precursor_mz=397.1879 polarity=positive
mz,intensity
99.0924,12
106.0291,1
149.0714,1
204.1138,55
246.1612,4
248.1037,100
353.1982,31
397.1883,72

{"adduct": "[M+H]+", "neutral_mass": "396.1798", "candidate_formulas": "C15H30Cl2N6O2 (-0.3 ppm), C10H27ClF2N8O4 (-1.4 ppm), C21H24N4O4 (+2.2 ppm), C17H32O8S (-2.9 ppm), C18H26ClFN6O (-8.7 ppm); 100 CHNOPSFCl formulas within 10 ppm", "formula": "C21H24N4O4", "fragments": "353.1982 C20H25N4O2+, 248.1037 C12H14N3O3+, 204.1138 C11H14N3O+", "neutral_losses": "CO2 (carbon dioxide) to 353.1982", "rdbe": "12", "smiles": "CCc1ccccc1NC(=O)CN1CCN(C(=O)c2ccc(C(=O)O)nc2)CC1", "instrument": "Bruker timsTOF Pro 2", "collision_energy": "20 eV", "ccs": "208.7"}
